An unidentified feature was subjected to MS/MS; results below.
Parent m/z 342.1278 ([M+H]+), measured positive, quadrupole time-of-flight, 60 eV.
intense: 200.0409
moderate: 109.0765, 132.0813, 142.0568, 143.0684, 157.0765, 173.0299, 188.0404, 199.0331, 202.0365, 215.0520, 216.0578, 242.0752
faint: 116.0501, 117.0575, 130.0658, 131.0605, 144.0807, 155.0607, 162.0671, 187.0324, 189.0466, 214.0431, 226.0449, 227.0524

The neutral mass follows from [M+H]+ as 342.1278 - 1.0073 = 341.1205 Da.
Formula: C18H19N3O2S, +2.1 ppm, RDBE 11 (one of 65 candidates at 10 ppm).
Product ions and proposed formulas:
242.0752 C13H12N3S+, loss of C5H8O2
216.0578 C11H10N3S+, loss of C7H10O2
200.0409 C11H8N2S+, loss of C7H12NO2
199.0331 C11H7N2S+, loss of C7H13NO2
132.0813 C9H10N+, loss of C9H10N2O2S
Q: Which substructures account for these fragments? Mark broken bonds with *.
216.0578 *Nc1ccc(-c2cn3ccsc3n2)cc1
200.0409 *c1ccc(-c2cn3ccsc3n2)cc1
199.0331 *c1ccc(-c2cn3ccsc3n2)cc1
So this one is 2-(cyclopropylmethoxy)-N-(4-{imidazo[2,1-b][1,3]thiazol-6-yl}phenyl)propanamide, C18H19N3O2S, with SMILES c1(NC(=O)C(C)OCC2CC2)ccc(-c2cn3ccsc3n2)cc1.
